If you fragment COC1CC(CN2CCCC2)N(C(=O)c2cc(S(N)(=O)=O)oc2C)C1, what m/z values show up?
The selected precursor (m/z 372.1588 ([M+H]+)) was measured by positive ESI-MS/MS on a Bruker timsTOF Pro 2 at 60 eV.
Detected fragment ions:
ABUNDANT, over 30% | 188.0018
LESS ABUNDANT, 5 to 30% | 201.0335; 128.9645
LOW ABUNDANCE, up to 5% | 301.0859; 120.0446; 97.0287
